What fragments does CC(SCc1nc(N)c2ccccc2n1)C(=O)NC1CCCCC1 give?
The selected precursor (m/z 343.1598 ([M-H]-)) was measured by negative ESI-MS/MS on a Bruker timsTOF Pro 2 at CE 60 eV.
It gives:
[117.046,100], [158.072,43], [142.041,8], [189.038,2]
Collision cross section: 196.0
